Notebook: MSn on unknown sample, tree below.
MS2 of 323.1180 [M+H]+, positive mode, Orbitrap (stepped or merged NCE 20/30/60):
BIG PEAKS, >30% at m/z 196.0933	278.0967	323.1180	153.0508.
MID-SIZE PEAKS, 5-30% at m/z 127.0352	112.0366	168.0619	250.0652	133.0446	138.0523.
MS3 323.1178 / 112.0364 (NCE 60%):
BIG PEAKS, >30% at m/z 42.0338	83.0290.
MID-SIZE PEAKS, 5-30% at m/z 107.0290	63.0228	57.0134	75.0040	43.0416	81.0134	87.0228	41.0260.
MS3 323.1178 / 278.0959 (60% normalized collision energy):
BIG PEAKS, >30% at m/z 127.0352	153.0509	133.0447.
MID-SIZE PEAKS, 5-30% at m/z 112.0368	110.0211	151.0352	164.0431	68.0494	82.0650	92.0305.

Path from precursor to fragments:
C14H16F5N2O+, minus C11H11F2NO gives C3H5F3N+
C14H16F5N2O+, minus CH3NO gives C13H13F5N+
1. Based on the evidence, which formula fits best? C14H15F5N2O
2. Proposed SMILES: NC1CCC(c2cccc(F)c2F)CN(CC(F)(F)F)C1=O
3. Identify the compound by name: (3R,6S)-3-Amino-6-(2,3-difluorophenyl)-1-(2,2,2-trifluoroethyl)azepan-2-one
